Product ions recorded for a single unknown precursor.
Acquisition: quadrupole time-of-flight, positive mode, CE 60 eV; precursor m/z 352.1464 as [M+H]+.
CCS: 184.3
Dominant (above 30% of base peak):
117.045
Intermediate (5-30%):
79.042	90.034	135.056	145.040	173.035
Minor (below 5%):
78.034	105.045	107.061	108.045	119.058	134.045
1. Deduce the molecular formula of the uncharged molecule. C20H18FN3O2
2. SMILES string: O=C(c1coc(-c2cccnc2)n1)N(c1ccc(F)cc1)C1CCCC1
